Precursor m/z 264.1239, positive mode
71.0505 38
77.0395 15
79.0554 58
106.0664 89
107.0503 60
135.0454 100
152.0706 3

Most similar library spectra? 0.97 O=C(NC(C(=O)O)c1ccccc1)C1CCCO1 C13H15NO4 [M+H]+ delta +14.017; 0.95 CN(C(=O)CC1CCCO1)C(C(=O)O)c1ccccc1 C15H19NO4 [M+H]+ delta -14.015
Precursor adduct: [M+H]+
Possible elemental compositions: C7H17N7O2S (+0.7 ppm), C7H14F5N5 (-1.2 ppm), C14H17NO4 (+3.3 ppm), C8H18N5O3P (+7.2 ppm), C7H14FN7O3 (+9.2 ppm); 16 CHNOPSFCl formulas within 10 ppm
Which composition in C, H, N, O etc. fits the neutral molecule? C14H17NO4
Are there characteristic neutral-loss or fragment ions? 77.0395 = phenyl
Deduced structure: O=C(CC1CCCO1)NC(C(=O)O)c1ccccc1
Instrument: Bruker timsTOF Pro 2
Energy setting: 40 eV
Collision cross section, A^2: 161.1
